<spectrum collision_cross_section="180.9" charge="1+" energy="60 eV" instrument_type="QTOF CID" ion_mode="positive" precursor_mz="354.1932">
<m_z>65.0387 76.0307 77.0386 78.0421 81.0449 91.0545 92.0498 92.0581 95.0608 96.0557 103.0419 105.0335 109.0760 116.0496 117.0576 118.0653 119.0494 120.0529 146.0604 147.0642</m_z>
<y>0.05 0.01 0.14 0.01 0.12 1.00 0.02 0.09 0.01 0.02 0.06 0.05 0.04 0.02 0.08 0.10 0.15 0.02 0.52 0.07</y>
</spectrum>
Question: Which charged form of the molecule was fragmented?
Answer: [M+H]+
Question: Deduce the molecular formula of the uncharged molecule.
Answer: C19H23N5O2
Question: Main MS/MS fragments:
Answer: 146.0604 C9H8NO+, 119.0494 C8H7O+, 91.0545 C7H7+, 81.0449 C4H5N2+, 77.0386 C6H5+
Question: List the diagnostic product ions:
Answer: 91.0545 = benzyl/tropylium, 77.0386 = phenyl
Question: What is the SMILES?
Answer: C(NC1CCC(=O)NC1c1ccnn1CC)c1ccc(OC)c(C#N)c1
